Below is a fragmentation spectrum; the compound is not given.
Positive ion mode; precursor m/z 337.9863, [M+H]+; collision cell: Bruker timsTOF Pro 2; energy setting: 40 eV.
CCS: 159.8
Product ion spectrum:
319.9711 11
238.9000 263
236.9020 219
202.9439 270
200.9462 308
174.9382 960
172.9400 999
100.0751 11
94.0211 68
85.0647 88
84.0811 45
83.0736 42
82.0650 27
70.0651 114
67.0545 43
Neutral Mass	336.9784
Diagnostic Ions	70.0651 = pyrrolinium (proline/pyrrolidine immonium)
Formula	C11H13BrFNO3S
Smiles	C1CCN(S(=O)(=O)c2ccc(F)c(Br)c2)C1CO
